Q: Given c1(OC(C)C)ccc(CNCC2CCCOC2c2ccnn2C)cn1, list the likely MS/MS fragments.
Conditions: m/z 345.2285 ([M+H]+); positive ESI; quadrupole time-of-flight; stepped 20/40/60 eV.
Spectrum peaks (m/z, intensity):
# TALL [30-100%]
108.045 [C6H6NO+], 167.119 [C9H15N2O+]
# MEDIUM [5-30%]
80.050 [C5H6N+], 150.092 [C9H12NO+], 196.145 [C10H18N3O+], 274.155, 303.182 [C16H23N4O2+], 345.229 [C19H29N4O2+]
# SHORT [0-5%]
95.061 [C5H7N2+], 189.071, 316.202 [C18H26N3O2+]
